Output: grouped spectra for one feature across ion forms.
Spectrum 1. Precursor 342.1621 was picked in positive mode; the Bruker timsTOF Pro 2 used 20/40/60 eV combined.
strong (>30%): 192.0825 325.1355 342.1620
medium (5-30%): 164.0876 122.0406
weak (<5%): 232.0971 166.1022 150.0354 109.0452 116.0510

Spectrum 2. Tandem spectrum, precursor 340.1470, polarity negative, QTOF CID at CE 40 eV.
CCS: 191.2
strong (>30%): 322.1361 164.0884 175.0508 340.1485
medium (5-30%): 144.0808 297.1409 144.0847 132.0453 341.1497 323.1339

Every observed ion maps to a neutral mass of 341.1548 from 342.1621 as [M+H]+; 341.1543 from 340.1470 as [M-H]-.
1. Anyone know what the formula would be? C19H20FN3O2
2. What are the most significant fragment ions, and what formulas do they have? from the [M+H]+ precursor, 325.1355 C19H18FN2O2+; 192.0825 C11H11FNO+; 166.1022 C10H13FN+; 164.0876 C10H11FN+; 122.0406 C7H5FN+
3. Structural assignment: Cc1c(NC(=O)c2ccc(N3CCCC3)c(F)c2)cccc1C(N)=O
